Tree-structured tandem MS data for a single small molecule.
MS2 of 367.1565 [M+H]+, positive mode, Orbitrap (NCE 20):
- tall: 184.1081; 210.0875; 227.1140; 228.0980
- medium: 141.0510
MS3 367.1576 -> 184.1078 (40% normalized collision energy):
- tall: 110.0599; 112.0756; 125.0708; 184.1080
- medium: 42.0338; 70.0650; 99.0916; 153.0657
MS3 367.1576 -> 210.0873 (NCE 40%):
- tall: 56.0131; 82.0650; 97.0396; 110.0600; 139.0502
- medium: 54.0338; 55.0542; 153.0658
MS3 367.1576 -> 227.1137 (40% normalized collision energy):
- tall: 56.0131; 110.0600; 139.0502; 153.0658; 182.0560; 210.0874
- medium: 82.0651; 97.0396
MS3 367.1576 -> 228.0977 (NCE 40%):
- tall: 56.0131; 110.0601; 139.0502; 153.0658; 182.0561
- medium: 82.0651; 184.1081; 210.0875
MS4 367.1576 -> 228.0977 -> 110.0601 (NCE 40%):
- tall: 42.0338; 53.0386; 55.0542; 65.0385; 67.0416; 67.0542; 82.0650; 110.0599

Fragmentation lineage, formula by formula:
C17H21F2N4O3+ -(C9H7F2NO)-> C8H14N3O2+
C17H21F2N4O3+ -(C8H9F2N)-> C9H12N3O3+
C17H21F2N4O3+ -(C8H6F2)-> C9H15N4O3+
Question: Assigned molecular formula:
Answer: C17H20F2N4O3
Question: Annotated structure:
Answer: CC(NC(=O)N1CCC2(CC1)NC(=O)N(C)C2=O)c1cccc(F)c1F
